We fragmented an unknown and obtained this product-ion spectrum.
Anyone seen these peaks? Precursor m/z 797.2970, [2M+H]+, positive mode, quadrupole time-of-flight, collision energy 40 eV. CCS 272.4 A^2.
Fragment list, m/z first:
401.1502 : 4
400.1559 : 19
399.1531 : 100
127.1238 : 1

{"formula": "C17H26N4O3S2", "groups": "tertiary amine, sulfonamide, urea, piperidine, pyrrolidine, thiophene", "smiles": "C1CN2CCC1N(C(=O)NCC1CCN(S(=O)(=O)c3cccs3)C1)CC2", "name": "N-{[1-(thiophene-2-sulfonyl)pyrrolidin-3-yl]methyl}-1,4-diazabicyclo[3.2.2]nonane-4-carboxamide"}
